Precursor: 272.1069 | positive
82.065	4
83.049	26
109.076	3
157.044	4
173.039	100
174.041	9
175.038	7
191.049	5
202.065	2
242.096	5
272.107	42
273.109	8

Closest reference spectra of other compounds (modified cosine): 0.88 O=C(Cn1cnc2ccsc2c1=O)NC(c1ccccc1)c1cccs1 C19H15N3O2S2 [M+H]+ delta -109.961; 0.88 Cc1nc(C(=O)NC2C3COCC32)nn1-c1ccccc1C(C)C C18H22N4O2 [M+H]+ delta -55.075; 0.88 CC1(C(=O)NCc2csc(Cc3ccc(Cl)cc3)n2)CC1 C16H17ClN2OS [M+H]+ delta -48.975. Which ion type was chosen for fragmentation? [M+H]+. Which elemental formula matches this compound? C11H17N3O3S. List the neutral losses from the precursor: CH2O (formaldehyde) to 242.096. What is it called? 1-ethyl-2-methyl-N-[(1R,5S,6R)-3-oxabicyclo[3.1.0]hexan-6-yl]-1H-imidazole-4-sulfonamide. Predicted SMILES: CCn1cc(S(=O)(=O)NC2C3COCC32)nc1C. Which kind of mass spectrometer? Bruker timsTOF Pro 2. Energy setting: 20 eV. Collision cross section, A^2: 164.1.
